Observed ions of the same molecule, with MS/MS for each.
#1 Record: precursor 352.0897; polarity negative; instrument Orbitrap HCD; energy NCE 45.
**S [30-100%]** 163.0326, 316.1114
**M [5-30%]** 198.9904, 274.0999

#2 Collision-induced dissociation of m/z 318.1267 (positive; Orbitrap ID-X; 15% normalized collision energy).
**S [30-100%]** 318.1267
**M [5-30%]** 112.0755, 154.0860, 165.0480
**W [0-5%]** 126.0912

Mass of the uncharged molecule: 317.1203 from 352.0897 as [M+Cl]-; 317.1194 from 318.1267 as [M+H]+.
Q: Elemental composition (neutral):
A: C16H19N3O2S
Q: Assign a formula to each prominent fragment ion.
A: from the [M+H]+ precursor, 165.0480 C8H9N2S+; 154.0860 C8H12NO2+; 112.0755 C6H10NO+
Q: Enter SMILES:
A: CC(=O)N1CCC(C(=O)Nc2nc3c(C)cccc3s2)CC1
